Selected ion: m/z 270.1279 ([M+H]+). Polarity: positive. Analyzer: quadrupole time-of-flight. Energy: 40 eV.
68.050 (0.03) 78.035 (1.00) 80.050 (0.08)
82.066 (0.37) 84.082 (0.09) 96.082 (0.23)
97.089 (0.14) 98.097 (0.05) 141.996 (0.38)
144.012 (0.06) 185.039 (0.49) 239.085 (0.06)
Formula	C12H19N3O2S
Fragments	185.039 C7H9N2O2S+; 141.996 C5H4NO2S+; 97.089 C6H11N+; 96.082 C6H10N+; 84.082 C5H10N+; 82.066 C5H8N+; 80.050 C5H6N+; 78.035 C5H4N+
Rdbe	5
Smiles	O=S(=O)(c1cccnc1)N1CCCC(CNC)C1
Name	methyl({[1-(pyridine-3-sulfonyl)piperidin-3-yl]methyl})amine
